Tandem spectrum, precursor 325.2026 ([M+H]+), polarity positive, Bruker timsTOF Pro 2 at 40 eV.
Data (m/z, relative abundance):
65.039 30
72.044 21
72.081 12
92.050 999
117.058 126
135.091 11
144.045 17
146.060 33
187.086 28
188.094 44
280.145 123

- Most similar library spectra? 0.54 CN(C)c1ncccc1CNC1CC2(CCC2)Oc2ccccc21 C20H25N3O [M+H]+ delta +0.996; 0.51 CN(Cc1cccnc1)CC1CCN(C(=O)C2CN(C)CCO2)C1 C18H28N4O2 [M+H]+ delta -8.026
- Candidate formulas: C11H26ClFN8 (+0.1 ppm), C19H24N4O (+1.0 ppm), C11H28N6O3S (+3.0 ppm), C12H29N4O4P (+8.3 ppm); 25 CHNOPSFCl formulas within 10 ppm
- What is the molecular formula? C19H24N4O
- SMILES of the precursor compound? c1ccncc1C1CC1C(=O)N(CCN(C)C)Cc1cccnc1
